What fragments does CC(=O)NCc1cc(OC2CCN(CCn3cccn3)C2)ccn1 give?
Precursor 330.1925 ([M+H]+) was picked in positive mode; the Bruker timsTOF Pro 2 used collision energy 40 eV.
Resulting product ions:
strong (>30%): 96.081
medium (5-30%): 125.072 164.119
weak (<5%): 94.066 95.061 108.045 149.072 167.081
CCS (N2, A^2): 172.0
